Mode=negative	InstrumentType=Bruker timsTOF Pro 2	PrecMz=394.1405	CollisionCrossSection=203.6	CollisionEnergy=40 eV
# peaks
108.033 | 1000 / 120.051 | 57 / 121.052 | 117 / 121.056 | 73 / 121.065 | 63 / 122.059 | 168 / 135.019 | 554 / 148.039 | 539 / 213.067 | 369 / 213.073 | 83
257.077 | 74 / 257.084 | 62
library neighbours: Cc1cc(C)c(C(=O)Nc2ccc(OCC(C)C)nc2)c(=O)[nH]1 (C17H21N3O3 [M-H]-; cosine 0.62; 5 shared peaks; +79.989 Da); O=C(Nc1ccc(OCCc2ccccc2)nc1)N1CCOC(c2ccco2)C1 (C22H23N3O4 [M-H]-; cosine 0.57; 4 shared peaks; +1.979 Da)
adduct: [M+HCOO]-
neutral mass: 349.1426
candidate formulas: C20H19N3O3 (-1.0 ppm), C13H24F4NO3P (-2.0 ppm), C12H23F4N3O2S (-6.9 ppm), C11H24N7O2PS (-7.7 ppm); 63 CHNOPSFCl formulas within 10 ppm
formula: C20H19N3O3
fragments: 148.039 C8H6NO2-; 135.019 C6H3N2O2-; 122.059 C7H8NO-; 108.033 C5H4N2O-
rdbe: 13
smiles: c1(OCc2ccccc2)ccc(NC(=O)NCc2cccc(O)c2)cn1
